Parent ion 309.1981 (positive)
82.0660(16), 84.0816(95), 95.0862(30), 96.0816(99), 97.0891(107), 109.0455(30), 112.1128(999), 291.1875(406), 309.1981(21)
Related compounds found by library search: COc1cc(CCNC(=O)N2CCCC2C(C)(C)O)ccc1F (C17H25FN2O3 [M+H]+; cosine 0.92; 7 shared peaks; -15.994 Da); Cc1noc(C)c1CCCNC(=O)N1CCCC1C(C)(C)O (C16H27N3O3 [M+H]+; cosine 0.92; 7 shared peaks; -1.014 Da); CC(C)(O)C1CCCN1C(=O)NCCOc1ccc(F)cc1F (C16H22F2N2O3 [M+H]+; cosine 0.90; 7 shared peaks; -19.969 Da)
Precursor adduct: [M+H]+
Calculate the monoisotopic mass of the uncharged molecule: 308.1900
Formula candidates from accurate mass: C18H29O2P (+1.0 ppm), C17H25FN2O2 (+2.7 ppm), C16H30ClFO2 (-3.3 ppm), C9H24N8O4 (-4.0 ppm), C12H28N4O3S (+8.5 ppm); 16 CHNOPSFCl formulas within 10 ppm
What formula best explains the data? C17H25FN2O2
Formula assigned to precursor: C17H26FN2O2+
Exercise: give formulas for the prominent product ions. 291.1875 C17H24FN2O+, 112.1128 C7H14N+, 97.0891 C6H11N+, 96.0816 C6H10N+, 84.0816 C5H10N+
Hallmark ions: 109.0455 = fluorobenzyl
Enter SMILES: CC(C)(O)C1CCCN1C(=O)NCCCc1cccc(F)c1
Instrument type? Bruker timsTOF Pro 2
Collision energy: stepped 20/40/60 eV
Collision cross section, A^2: 168.5
